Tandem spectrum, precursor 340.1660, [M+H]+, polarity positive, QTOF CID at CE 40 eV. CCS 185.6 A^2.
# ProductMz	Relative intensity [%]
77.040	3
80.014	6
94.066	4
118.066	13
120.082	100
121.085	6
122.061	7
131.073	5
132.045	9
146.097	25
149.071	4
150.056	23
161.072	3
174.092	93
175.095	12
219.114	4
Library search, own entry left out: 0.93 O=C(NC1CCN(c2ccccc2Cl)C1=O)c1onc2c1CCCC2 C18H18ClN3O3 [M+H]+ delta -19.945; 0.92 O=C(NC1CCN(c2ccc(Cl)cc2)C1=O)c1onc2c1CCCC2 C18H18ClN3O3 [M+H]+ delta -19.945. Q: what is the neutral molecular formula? C19H21N3O3. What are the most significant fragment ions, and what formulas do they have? 174.092 C11H12NO+, 150.056 C8H8NO2+, 146.097 C10H12N+, 120.082 C8H10N+, 118.066 C8H8N+. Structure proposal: CC1CC(NC(=O)c2onc3c2CCCC3)C(=O)N1c1ccccc1.
